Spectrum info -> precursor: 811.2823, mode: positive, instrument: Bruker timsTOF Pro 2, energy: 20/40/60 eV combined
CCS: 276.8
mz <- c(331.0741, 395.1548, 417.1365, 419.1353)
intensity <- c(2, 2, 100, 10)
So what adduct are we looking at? [2M+Na]+. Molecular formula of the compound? C21H22N4O2S.
